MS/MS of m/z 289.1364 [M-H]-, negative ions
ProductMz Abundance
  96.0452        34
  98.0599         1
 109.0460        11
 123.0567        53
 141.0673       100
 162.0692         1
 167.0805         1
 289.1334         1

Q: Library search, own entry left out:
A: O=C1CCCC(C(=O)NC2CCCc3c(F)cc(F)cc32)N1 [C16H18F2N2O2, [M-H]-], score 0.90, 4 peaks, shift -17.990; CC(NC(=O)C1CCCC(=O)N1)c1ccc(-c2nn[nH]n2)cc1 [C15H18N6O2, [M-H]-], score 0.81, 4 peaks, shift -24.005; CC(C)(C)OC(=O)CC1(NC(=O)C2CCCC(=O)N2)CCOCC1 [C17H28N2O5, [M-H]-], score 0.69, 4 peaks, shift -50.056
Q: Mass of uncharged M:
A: 290.1431
Q: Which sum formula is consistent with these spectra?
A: C16H19FN2O2
Q: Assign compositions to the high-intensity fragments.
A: 141.0673 C6H9N2O2-, 123.0567 C6H7N2O-, 109.0460 C7H6F-, 96.0452 C5H6NO-
Q: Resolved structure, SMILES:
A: O=C1CCCC(C(=O)NC2CCCc3cc(F)ccc32)N1
Q: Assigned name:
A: (2R)-N-[(1S)-6-fluoro-1,2,3,4-tetrahydronaphthalen-1-yl]-6-oxopiperidine-2-carboxamide
Q: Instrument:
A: Bruker timsTOF Pro 2
Q: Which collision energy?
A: 40 eV
Q: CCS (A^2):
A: 171.3
